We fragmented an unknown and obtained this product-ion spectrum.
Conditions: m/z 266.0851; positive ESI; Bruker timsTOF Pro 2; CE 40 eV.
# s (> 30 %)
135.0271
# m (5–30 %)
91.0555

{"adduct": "[M+H]+", "formula": "C13H15NO3S", "smiles": "c12ccccc1SCC2C(=O)N(C)CCC(=O)O"}
